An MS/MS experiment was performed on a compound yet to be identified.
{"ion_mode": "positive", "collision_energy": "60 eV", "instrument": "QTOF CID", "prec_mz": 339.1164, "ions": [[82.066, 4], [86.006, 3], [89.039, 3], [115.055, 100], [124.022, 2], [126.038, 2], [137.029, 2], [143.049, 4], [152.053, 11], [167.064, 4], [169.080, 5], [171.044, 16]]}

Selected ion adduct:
[M+H]+
Formula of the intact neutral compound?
C19H18N2O2S
Predicted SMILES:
O=C(c1cc2ccccc2cc1O)N1CCC(c2nccs2)CC1
